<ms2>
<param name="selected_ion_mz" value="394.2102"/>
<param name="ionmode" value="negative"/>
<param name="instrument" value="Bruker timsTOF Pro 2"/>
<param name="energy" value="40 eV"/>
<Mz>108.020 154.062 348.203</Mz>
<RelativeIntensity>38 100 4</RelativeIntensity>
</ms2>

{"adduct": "[M+HCOO]-", "formula": "C17H27N5O3", "rdbe": "7", "groups": "ester, amide, tertiary amine, piperidine, pyrazole", "smiles": "CCOC(=O)c1c[nH]n(C2CCN(C(C)C(=O)NC3CC3)CC2)c1=N"}
